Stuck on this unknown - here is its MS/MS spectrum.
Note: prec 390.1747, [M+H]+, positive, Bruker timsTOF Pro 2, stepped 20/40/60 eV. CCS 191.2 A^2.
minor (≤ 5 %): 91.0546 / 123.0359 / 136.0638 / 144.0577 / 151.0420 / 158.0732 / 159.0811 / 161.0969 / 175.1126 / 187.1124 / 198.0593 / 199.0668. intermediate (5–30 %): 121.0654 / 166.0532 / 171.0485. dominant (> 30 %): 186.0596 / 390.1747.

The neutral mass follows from [M+H]+ as 390.1747 - 1.0073 = 389.1674 Da.
Considering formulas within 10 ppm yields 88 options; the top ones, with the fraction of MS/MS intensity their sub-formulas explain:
C21H25ClFN3O +1.0 ppm, 100%
C19H21F2N5O2 +2.8 ppm, 100%
C12H24N9O4P -3.8 ppm, 100%
Although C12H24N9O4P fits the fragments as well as C19H21F2N5O2 does, the formula is C19H21F2N5O2 (+2.8 ppm, RDBE 11).
Sub-formulas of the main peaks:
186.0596 C6H6F2N5+, loss of C13H16O2
171.0485 C6H5F2N4+, loss of C13H17NO2
151.0420 C6H4FN4+, loss of C13H18FNO2
For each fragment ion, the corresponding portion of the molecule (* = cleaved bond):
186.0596 *Nc1ccc2nnc(C(F)F)n2n1
171.0485 *c1ccc2nnc(C(F)F)n2n1
ID: COc1ccc(C2(CNc3ccc4nnc(C(F)F)n4n3)CCOCC2)cc1  FORMULA: C19H21F2N5O2
